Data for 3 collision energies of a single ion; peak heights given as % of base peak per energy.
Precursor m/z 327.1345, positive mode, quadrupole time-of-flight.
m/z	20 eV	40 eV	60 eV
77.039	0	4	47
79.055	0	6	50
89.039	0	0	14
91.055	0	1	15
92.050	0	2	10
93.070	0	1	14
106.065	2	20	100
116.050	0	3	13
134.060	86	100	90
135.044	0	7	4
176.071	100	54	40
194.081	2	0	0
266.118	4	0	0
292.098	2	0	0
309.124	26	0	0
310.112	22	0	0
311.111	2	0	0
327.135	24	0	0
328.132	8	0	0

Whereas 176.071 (C10H10NO2+) is the most intense fragment under gentle conditions, 106.065 (C7H8N+) prevails under harsh ones.
adduct	[M+H]+
formula	C18H18N2O4
name	(3-carbamoylphenyl)methyl 2-oxo-1,2,5,6,7,8-hexahydroquinoline-3-carboxylate
smiles	NC(=O)c1cccc(COC(=O)c2cc3c([nH]c2=O)CCCC3)c1
